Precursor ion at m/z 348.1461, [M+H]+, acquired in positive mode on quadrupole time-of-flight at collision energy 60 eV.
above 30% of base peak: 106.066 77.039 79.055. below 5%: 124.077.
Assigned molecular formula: C19H17N5O2
Putative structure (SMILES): Cc1ccc(-c2nc(-c3cccc(-n4c(C)c[nH]c4=O)c3)no2)nc1C
Name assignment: 1-{3-[5-(5,6-dimethylpyridin-2-yl)-1,2,4-oxadiazol-3-yl]phenyl}-5-methyl-2,3-dihydro-1H-imidazol-2-one
